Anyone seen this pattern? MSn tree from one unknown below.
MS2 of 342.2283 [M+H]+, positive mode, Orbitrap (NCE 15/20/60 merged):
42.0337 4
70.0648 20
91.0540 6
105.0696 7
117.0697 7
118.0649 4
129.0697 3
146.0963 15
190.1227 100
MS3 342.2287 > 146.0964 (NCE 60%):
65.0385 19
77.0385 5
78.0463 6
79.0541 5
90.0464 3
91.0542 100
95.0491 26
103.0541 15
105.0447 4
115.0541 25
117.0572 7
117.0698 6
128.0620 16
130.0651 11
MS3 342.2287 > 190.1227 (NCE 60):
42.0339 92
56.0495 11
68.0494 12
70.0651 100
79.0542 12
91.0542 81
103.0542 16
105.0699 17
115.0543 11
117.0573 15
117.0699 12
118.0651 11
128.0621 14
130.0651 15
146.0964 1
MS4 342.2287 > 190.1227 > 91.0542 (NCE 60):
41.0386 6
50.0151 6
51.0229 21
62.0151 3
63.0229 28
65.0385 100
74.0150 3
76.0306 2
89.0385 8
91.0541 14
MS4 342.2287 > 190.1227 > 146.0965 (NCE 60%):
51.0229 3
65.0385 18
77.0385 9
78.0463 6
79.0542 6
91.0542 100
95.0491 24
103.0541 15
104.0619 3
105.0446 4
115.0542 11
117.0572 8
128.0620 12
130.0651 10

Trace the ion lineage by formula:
C19H28N5O+ -(C9H16N4O)-> C10H12N+
C19H28N5O+ -(C7H12N4)-> C12H16NO+ -(C5H9NO)-> C7H7+
C19H28N5O+ -(C7H12N4)-> C12H16NO+ -(C2H4O)-> C10H12N+
From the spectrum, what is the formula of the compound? C19H27N5O
Top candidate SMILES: CC(c1nnnn1C1CCCCC1)N1CCOC(c2ccccc2)C1
